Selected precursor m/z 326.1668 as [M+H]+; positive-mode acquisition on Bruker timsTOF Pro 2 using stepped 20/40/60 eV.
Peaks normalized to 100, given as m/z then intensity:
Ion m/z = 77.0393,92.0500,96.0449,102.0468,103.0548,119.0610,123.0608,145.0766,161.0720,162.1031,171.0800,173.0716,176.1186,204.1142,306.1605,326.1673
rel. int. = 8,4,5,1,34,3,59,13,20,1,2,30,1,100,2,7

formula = C19H20FN3O
rdbe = 11
smiles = c1c(CN(C)C(C)c2ccc(F)cc2)nc2c(C)cccn2c1=O
